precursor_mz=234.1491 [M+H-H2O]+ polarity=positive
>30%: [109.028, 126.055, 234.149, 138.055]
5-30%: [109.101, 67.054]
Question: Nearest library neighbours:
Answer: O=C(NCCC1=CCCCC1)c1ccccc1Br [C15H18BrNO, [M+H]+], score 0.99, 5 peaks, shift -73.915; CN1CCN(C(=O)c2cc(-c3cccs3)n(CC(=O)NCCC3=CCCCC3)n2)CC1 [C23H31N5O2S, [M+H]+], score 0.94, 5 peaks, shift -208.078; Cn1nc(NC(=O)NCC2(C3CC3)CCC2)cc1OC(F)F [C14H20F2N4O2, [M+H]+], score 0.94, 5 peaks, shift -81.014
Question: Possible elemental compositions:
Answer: C14H21NO3 (+1.0 ppm), C7H21N7OS (-1.8 ppm), C11H22FNO4 (-3.6 ppm), C9H22ClN5O (+4.4 ppm); 5 CHNOPSFCl formulas within 5 ppm
Question: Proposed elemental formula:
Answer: C14H21NO3
Question: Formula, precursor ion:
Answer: C14H20NO2+
Question: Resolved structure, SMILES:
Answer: c1cc(C)oc1C(=O)NCC1(O)CCCCCC1
Question: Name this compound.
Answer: N-[(1-hydroxycycloheptyl)methyl]-5-methylfuran-2-carboxamide
Question: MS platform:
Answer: Orbitrap ID-X
Question: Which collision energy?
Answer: 20% (normalized)
